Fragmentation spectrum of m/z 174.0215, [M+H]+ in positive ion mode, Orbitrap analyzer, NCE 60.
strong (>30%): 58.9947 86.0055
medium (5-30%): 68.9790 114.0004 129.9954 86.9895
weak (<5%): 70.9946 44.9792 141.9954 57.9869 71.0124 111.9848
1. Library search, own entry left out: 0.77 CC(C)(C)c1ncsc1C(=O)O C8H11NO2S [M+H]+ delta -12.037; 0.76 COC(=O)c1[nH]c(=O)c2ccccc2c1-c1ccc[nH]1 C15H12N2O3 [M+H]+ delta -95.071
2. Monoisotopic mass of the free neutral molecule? 173.0147
3. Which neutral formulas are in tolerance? C4H9F2NS2 (-1.3 ppm), C6H7NO3S (-2.5 ppm), C4HF2N5O (-4.0 ppm)
4. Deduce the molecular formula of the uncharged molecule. C6H7NO3S
5. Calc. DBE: 4
6. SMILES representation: COCc1ncsc1C(=O)O
